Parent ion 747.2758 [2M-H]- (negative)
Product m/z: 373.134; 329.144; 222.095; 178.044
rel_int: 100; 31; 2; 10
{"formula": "C18H22N4O3S", "fragments": "329.144 C17H21N4OS-; 178.044 C8H8N3S-", "groups": "carboxylic acid, amide, pyrrolidine, pyrazole, thiazole", "smiles": "Cc1nc(-c2cnn(C)c2)sc1C(=O)N1C(C(=O)O)CC2CCCCC21", "name": "1-[4-methyl-2-(1-methyl-1H-pyrazol-4-yl)-1,3-thiazole-5-carbonyl]-octahydro-1H-indole-2-carboxylic acid", "instrument": "Bruker timsTOF Pro 2", "collision_energy": "40 eV", "ccs": "263.3"}
